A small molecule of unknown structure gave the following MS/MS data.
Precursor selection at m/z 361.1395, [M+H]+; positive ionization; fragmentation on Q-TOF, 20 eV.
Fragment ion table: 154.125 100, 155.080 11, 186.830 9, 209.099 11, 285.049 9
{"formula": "C16H22F2N2O3S", "smiles": "Cc1cc(F)c(S(=O)(=O)NC2CCCC(C(=O)N(C)C)C2)cc1F"}
